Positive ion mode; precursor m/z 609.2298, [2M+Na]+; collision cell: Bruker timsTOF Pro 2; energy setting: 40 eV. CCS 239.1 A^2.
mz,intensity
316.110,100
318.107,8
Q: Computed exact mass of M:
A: 293.1198
Q: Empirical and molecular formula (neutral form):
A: C14H19N3O2S
